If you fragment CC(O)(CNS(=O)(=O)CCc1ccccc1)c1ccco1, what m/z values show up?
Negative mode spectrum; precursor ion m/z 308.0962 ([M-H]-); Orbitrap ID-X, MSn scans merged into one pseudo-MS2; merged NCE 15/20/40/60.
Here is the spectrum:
| Ion m/z | Abund [%] | annotation |
| ----- | ----- | ----- |
| 308.0953 | 17 | C15H18NO4S- |
| 204.0327 | 59 | C7H10NO4S- |
| 140.0712 | 35 | C7H10NO2- |
| 79.9806 | 5 | H2NO2S- |
| 75.9858 | 38 | CH2NOS- |
| 72.0453 | 100 | C3H6NO- |
| 70.0295 | 20 | C3H4NO- |
| 67.0189 | 42 | C4H3O- |
| 63.9619 | 17 | O2S- |
| 49.0083 | 10 | C4H- |
| 48.9751 | 2 | HOS- |
| 41.0032 | 7 | C2HO- |
